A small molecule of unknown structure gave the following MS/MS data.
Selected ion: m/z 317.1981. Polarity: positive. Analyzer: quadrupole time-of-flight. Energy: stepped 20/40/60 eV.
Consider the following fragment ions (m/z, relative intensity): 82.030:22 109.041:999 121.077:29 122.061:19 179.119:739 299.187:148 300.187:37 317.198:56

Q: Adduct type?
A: [M+H]+
Q: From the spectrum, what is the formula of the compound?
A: C17H24N4O2
Q: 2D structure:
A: CCC(CC)n1ncc(C(=O)NC(CO)c2ccccn2)c1C
